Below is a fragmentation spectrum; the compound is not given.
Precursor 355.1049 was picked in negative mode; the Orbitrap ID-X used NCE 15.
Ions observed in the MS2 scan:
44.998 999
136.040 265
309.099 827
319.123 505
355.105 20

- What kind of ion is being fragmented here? [M+HCOO]-
- Mass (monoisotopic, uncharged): 310.1066
- Any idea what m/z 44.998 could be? CHO2-
- What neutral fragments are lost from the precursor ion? CH2O2 (formic acid from the adduct) to 309.099
- What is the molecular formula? C16H14N4O3
- Rings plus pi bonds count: 12
- Detected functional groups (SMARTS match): urea; benzene ring; pyridine; pyrazole
- SMILES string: O=C(NCc1cnn2ccccc12)Nc1ccc2c(c1)OCO2
